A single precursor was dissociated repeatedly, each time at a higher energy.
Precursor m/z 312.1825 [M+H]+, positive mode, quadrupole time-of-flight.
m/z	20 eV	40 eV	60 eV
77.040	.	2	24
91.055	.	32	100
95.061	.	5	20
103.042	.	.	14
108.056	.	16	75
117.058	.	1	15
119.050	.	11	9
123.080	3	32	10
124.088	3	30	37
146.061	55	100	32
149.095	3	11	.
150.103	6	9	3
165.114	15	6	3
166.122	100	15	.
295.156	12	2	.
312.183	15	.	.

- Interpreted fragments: 295.156 C17H19N4O+, 165.114 C8H13N4+, 146.061 C9H8NO+, 124.088 C6H10N3+, 123.080 C8H11O+, 119.050 C8H7O+, 117.058 C8H7N+, 108.056 C5H6N3+
- Assigned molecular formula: C17H21N5O
- Suggested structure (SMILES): COc1ccc(CNC2CCN(c3cnn(C)c3)C2)cc1C#N
